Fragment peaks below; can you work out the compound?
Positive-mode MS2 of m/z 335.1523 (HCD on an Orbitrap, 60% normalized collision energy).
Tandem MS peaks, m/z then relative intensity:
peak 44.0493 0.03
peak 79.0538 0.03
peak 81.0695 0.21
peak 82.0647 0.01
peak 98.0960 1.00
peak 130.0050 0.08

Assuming [M+H]+, subtracting the adduct gives 335.1523 - 1.0073 = 334.1450 Da for the neutral.
Accurate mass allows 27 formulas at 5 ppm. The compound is C18H23ClN2O2 (+0.7 ppm, 8 rings plus double bonds).
Main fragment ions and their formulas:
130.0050 C5H5ClNO+, loss of C13H19NO
98.0960 C6H12N+, loss of C12H12ClNO2
81.0695 C6H9+, loss of C12H15ClN2O2
79.0538 C6H7+, loss of C12H17ClN2O2
Matched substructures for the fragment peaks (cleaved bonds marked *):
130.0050 *Oc1ccncc1Cl
98.0960 *CC1CCN(*)CC1
81.0695 *C1CC=CCC1
79.0538 *C1CC=CCC1
Structure: O=C(C1CC=CCC1)N1CCC(COc2ccncc2Cl)CC1 (C18H23ClN2O2).
